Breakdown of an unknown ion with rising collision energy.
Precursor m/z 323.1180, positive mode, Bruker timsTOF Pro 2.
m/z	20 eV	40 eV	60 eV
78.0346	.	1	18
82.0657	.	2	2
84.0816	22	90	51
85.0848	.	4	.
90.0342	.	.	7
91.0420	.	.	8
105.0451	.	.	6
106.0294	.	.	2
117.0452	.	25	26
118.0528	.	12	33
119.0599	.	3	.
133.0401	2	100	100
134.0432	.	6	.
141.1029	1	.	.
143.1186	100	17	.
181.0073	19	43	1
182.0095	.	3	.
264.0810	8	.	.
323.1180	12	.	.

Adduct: [M+H]+
Fragments: 181.0073 C7H5N2O2S+, 143.1186 C7H15N2O+, 118.0528 C7H6N2+, 117.0452 C7H5N2+, 84.0816 C5H10N+, 78.0346 C5H4N+
Formula: C14H18N4O3S
Smiles: CNC(=O)C1CCCCN1S(=O)(=O)c1c[nH]c2ncccc12
